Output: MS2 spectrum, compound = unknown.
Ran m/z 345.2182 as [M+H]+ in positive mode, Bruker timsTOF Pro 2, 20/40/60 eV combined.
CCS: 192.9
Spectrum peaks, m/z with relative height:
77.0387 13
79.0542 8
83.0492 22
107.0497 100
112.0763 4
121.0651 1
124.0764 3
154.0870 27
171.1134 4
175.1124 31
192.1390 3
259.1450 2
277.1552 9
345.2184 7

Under [M+H]+, neutral M equals 345.2182 - 1.0073 = 344.2109 Da.
Candidates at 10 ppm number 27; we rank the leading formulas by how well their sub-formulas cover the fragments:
C20H28N2O3 +2.7 ppm, 100%
C14H29N6O2P +5.7 ppm, 100%
C13H25FN8O2 +7.2 ppm, 100%
C17H29FN2O4 -0.6 ppm, 82%
C13H28N8OS +0.7 ppm, 82%
Rather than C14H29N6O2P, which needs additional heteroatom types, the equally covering C20H28N2O3 is selected (+2.7 ppm, RDBE 8).
Major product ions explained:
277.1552 C15H21N2O3+, loss of C5H8
175.1124 C12H15O+, loss of C8H14N2O2
154.0870 C8H12NO2+, loss of C12H17NO
107.0497 C7H7O+, loss of C13H22N2O2
83.0492 C5H7O+, loss of C15H22N2O2
79.0542 C6H7+, loss of C14H22N2O3
77.0387 C6H5+, loss of C14H24N2O3; phenyl
Which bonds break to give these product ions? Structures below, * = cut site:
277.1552 *Oc1ccccc1CNC(=O)CCNC(=O)C1CC1C
175.1124 *Cc1ccccc1OC1CCCC1
154.0870 *C(=O)CCNC(=O)C1CC1C
107.0497 *Cc1ccccc1O*
Formula C20H28N2O3 - structure CC1CC1C(=O)NCCC(=O)NCc1ccccc1OC1CCCC1.
